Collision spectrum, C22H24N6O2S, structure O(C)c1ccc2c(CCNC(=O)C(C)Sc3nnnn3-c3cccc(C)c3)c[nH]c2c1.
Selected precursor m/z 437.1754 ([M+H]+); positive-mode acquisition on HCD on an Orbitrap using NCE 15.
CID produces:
strong (>30%): 174.091 192.048 221.074 277.100
medium (5-30%): 173.083 191.064 219.059 243.113 244.121 247.065 248.073 260.074 437.176
weak (<5%): 204.048 216.102 220.079 249.105 259.089
